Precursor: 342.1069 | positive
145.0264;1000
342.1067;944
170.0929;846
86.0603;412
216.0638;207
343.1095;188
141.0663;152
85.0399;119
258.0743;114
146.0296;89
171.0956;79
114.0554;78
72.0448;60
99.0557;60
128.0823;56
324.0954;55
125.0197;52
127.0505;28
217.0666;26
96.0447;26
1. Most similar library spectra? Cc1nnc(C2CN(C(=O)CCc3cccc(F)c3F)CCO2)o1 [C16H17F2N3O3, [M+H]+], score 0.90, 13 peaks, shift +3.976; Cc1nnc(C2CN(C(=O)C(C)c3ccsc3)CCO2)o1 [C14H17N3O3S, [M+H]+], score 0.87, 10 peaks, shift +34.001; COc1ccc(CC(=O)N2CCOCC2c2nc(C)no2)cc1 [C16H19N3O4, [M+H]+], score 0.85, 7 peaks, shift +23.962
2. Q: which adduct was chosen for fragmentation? [M+H]+
3. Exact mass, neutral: 341.0987
4. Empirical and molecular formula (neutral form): C15H14F3N3O3
5. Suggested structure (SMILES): c1(F)cc(F)c(F)cc1CC(=O)N1CCOC(c2nnc(C)o2)C1
6. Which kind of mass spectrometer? Bruker timsTOF Pro 2
7. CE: stepped 20/40/60 eV
8. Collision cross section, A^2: 166.6
